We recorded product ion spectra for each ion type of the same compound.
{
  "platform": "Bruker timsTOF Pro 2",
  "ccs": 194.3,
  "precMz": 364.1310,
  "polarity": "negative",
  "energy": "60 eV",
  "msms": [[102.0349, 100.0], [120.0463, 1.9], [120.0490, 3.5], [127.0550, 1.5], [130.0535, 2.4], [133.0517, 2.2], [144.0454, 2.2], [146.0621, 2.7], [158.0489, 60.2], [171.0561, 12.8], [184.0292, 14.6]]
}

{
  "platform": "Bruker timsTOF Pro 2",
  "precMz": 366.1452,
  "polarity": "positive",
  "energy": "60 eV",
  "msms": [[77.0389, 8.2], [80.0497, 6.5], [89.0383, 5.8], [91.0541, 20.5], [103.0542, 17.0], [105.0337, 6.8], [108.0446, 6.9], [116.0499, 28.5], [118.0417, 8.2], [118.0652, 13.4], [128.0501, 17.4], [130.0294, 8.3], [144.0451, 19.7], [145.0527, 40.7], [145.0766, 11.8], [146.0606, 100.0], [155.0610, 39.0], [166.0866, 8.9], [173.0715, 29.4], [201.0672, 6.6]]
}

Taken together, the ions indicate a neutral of 365.1383 from 364.1310 as [M-H]-, 365.1379 from 366.1452 as [M+H]+.
formula	C20H19N3O4
fragments	from the [M+H]+ precursor, 173.0715 C10H9N2O+; 155.0610 C10H7N2+; 146.0606 C9H8NO+; 145.0527 C9H7NO+; 116.0499 C8H6N+
smiles	Cn1nc(CC(=O)Nc2ccc3c(c2)OCCCO3)c2ccccc2c1=O
name	N-(3,4-dihydro-2H-1,5-benzodioxepin-7-yl)-2-(3-methyl-4-oxo-3,4-dihydrophthalazin-1-yl)acetamide
